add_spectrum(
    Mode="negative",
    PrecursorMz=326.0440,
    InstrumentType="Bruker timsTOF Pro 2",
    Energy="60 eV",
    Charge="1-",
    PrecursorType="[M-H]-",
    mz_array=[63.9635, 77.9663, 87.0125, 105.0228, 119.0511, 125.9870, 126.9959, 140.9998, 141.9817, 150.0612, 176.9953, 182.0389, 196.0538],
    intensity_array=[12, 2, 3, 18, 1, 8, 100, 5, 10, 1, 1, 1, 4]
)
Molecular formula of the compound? C12H16ClF2NO3S. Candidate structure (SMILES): O(c1ccc(S(=O)(=O)NC(C)(C)CC)cc1Cl)C(F)F.
